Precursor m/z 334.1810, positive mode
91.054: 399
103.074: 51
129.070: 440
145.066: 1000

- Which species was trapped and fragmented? [M+H-H2O]+
- What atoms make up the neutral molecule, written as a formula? C22H25NO3
- Peak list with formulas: 145.066 C10H9O+; 129.070 C10H9+; 91.054 C7H7+
- Which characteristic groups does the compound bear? amide; alcohol; benzene ring; furan
- Output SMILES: CC(C(=O)N(Cc1ccccc1)CC(C)(C)O)c1cc2ccccc2o1
- Instrument: Bruker timsTOF Pro 2
- CE: 40 eV
- Collision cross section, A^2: 185.7
